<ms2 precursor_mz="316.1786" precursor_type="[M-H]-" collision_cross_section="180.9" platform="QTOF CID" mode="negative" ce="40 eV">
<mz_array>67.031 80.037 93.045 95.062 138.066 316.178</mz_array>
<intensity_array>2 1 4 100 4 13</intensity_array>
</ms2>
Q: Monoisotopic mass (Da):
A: 317.1852
Q: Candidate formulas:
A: C16H23N5O2 (+2.2 ppm), C14H28N3O3P (-3.0 ppm), C15H28ClN3O2 (-3.6 ppm), C11H23F4N5O (+6.3 ppm), C13H24F5N3 (-10.0 ppm); 16 CHNOPSFCl formulas within 10 ppm
Q: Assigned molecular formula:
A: C16H23N5O2
Q: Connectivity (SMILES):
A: C1(CNC(=O)c2cc(CC)n[nH]2)CCCOC1c1ccnn1C
